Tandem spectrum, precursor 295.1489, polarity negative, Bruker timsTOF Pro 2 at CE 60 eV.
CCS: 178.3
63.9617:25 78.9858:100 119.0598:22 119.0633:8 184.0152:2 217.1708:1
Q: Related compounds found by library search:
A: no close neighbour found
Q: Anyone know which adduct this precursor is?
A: [M-H]-
Q: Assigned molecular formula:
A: C15H24N2O2S
Q: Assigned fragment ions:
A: 119.0598 C7H7N2-; 78.9858 CH3O2S-; 63.9617 O2S-
Q: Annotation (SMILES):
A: Cc1ccc(NC2CCCCCC2)cc1NS(C)(=O)=O
